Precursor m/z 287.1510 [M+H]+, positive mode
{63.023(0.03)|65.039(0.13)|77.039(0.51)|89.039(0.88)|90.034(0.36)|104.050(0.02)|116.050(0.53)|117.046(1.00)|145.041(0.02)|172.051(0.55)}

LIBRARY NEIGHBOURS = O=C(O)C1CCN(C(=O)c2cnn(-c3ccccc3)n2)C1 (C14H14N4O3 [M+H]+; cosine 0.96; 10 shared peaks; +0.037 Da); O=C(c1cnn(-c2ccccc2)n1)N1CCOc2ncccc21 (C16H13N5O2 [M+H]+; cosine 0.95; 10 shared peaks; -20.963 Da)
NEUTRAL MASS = 286.1430
CANDIDATE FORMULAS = C10H21F3N4S (-0.6 ppm), C9H24Cl2N6 (-0.8 ppm), C15H18N4O2 (+2.6 ppm), C9H20F2N4O4 (-5.4 ppm); 22 CHNOPSFCl formulas within 10 ppm
FORMULA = C15H18N4O2
FRAGMENTS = 172.051 C9H6N3O+; 77.039 C6H5+; 65.039 C5H5+
DIAGNOSTIC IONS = 77.039 = phenyl
SMILES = CC1CN(C(=O)c2cnn(-c3ccccc3)n2)C(C)CO1
INSTRUMENT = Bruker timsTOF Pro 2
COLLISION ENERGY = 60 eV
CCS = 166.9
